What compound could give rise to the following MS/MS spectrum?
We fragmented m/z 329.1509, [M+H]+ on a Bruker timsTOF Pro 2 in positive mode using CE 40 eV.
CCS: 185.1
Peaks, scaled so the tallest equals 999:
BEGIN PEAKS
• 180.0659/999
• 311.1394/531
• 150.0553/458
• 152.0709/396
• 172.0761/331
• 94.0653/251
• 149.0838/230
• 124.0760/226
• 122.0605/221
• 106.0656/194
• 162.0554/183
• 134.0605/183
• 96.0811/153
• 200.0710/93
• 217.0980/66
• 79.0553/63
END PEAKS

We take [M+H]+, so the intact neutral weighs 329.1509 - 1.0073 = 328.1436 Da.
50 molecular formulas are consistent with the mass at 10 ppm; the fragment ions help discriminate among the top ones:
C18H20N2O4 +4.0 ppm, 99%
C13H21ClN6O2 +6.6 ppm, 88%
C12H21N6O3P +7.2 ppm, 97%
best_formula=C18H20N2O4 ppm_error=+4.0 rdbe=10
Sub-formulas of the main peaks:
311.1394 C18H19N2O3+, loss of water (H2O)
180.0659 C9H10NO3+, loss of C9H11NO
152.0709 C8H10NO2+, loss of C10H11NO2
150.0553 C8H8NO2+, loss of C10H13NO2
94.0653 C6H8N+, loss of C12H13NO4
Substructure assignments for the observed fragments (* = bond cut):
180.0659 *C(=O)c1coc(C2CCOCC2)n1
152.0709 *c1coc(C2CCOCC2)n1
150.0553 *c1coc(C2CCOCC2)n1
Answer: N-(3,4-dihydro-2H-1-benzopyran-6-yl)-2-(oxan-4-yl)-1,3-oxazole-4-carboxamide; C18H20N2O4; C(=O)(Nc1ccc2c(c1)CCCO2)c1coc(C2CCOCC2)n1
Be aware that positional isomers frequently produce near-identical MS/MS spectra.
